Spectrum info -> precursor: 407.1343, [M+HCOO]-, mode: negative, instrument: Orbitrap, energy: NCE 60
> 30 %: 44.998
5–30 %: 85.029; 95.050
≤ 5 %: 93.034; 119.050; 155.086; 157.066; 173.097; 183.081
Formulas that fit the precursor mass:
C19H22O7 (-1.3 ppm), C15H18F4N4O2 (-1.4 ppm), C12H28ClFN4OS2 (-4.5 ppm); 52 CHNOPSFCl formulas within 5 ppm
Composition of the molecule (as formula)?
C19H22O7
Identify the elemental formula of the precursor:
C20H23O9-
Which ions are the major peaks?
85.029 C4H5O2-, 44.998 CHO2-
Predicted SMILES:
C=C(C)C(=O)OC1C(O)C(C=O)=CCCC(CO)=CC2OC(=O)C(=C)C21
Name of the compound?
Deacetylorientalide
